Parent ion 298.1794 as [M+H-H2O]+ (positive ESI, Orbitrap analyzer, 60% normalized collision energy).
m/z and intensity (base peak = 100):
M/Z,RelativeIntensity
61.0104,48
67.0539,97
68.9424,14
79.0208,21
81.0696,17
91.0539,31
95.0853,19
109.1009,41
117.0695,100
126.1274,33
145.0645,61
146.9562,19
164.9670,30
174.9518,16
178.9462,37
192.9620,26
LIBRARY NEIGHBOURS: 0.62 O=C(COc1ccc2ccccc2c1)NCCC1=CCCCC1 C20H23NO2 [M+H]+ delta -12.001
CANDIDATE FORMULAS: C9H23F2N7O3 (-1.1 ppm), C19H25NO3 (-2.4 ppm), C12H22FN7O2 (+2.5 ppm); 10 CHNOPSFCl formulas within 5 ppm
FORMULA: C19H25NO3
CLASS: Phenylpropanoic acids
SMILES: C1CCC2CN(C(=O)CC(Cc3ccccc3)C(=O)O)CC2C1
NAME: Mitiglinide
